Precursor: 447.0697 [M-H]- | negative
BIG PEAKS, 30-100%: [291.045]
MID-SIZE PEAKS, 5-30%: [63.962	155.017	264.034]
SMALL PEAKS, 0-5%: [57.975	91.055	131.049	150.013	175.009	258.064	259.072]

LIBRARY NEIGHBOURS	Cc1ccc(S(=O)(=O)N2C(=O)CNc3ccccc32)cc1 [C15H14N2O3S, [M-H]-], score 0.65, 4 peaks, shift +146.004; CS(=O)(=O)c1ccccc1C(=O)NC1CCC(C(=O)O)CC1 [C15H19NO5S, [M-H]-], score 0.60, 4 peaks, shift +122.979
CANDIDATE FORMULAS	C18H21ClO11 (-0.6 ppm), C21H16N6O2S2 (-1.4 ppm), C19H23Cl2FN2O3S (-4.6 ppm); 189 CHNOPSFCl formulas within 5 ppm
FORMULA	C21H16N6O2S2
FRAGMENTS	155.017 C7H7O2S-; 150.013 C6H4N3S-; 91.055 C7H7-; 63.962 O2S-
GROUPS	aniline nitrogen; sulfonamide; benzene ring
SMILES	Cc1ccc(S(=O)(=O)Nc2nc3ccccc3nc2Nc2ccc3nsnc3c2)cc1
INSTRUMENT	Orbitrap ID-X
COLLISION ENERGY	60% (normalized)
